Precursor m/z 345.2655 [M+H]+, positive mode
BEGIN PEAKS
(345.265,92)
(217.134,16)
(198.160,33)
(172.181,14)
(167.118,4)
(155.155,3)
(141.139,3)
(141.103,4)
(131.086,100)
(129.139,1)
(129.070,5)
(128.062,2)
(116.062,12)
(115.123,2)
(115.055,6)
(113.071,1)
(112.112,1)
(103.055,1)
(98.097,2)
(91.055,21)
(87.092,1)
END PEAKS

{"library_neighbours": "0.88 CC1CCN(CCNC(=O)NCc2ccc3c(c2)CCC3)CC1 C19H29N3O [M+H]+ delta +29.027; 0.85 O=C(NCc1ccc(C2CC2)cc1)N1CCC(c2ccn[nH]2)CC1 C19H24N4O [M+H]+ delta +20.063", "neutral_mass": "344.2576", "formula": "C20H32N4O", "fragments": "217.134 C13H17N2O+, 198.160 C10H20N3O+, 172.181 C9H22N3+, 131.086 C10H11+, 129.070 C10H9+, 116.062 C9H8+, 115.055 C9H7+, 91.055 C7H7+", "rdbe": "7", "smiles": "C1CC1c1ccc(CNC(=O)NCCN2CCN(C)C(C)(C)C2)cc1", "instrument": "Bruker timsTOF Pro 2", "collision_energy": "stepped 20/40/60 eV", "ccs": "191.4"}
